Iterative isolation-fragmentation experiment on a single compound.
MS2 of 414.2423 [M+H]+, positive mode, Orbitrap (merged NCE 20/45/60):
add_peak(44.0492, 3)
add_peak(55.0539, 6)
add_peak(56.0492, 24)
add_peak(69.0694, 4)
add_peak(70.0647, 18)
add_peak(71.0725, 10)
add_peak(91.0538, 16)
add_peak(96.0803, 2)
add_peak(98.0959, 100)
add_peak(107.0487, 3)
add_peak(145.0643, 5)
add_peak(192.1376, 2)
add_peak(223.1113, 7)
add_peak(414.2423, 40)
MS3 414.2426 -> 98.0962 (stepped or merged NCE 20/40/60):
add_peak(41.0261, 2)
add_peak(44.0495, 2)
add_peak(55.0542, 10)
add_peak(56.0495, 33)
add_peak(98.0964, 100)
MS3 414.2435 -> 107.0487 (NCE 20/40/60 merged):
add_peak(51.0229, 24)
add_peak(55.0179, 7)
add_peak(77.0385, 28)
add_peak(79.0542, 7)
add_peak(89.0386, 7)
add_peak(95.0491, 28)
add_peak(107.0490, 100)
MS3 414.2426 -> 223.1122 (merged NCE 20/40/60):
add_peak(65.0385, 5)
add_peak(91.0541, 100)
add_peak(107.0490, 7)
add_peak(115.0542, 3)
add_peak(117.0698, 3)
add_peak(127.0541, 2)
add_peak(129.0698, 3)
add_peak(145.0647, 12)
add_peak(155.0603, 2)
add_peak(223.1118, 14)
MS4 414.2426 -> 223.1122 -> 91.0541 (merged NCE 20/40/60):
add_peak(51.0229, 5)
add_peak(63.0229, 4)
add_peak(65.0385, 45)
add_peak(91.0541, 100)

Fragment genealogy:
C28H32NO2+ -(C22H20O2)-> C6H12N+
C28H32NO2+ -(C21H25NO)-> C7H7O+
C28H32NO2+ -(C12H17NO)-> C16H15O+ -(C9H8O)-> C7H7+
Neutral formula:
C28H31NO2
Can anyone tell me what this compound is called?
Lasofoxifene
In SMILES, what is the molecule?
Oc1ccc2c(c1)CCC(c1ccccc1)C2c1ccc(OCCN2CCCC2)cc1
